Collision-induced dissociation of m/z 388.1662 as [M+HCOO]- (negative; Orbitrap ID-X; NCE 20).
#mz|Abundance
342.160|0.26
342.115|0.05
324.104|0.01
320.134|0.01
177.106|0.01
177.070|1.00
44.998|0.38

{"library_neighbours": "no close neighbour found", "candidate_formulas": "C15H31Cl2NO3 (-0.3 ppm), C14H25N5O3S (+0.5 ppm), C11H26FN5O4S (-2.8 ppm), C11H23F2N5O5 (+3.7 ppm); 21 CHNOPSFCl formulas within 5 ppm", "formula": "C14H25N5O3S", "fragments": "342.160 C14H24N5O3S-, 177.070 C6H13N2O2S-", "rdbe": "5", "smiles": "CCn1nc(C)c(NC(=O)N2CCCN(S(C)(=O)=O)CC2)c1C"}
